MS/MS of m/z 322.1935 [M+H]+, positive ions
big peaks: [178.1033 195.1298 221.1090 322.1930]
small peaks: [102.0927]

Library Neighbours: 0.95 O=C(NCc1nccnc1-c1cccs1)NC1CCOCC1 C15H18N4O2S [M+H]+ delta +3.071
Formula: C17H24FN3O2
Precursor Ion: C17H25FN3O2+
Fragments: 221.1090 C12H14FN2O+; 195.1298 C11H16FN2+; 178.1033 C11H13FN+
Rdbe: 7
Groups: aniline nitrogen, urea, benzene ring, piperidine, aryl fluoride
Smiles: CC1(NC(=O)NC2CCCN(c3ccccc3F)C2)CCOC1
Name: 1-[1-(2-fluorophenyl)piperidin-3-yl]-3-(3-methyloxolan-3-yl)urea
Instrument: Bruker timsTOF Pro 2
Collision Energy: 20 eV
Ccs: 173.7
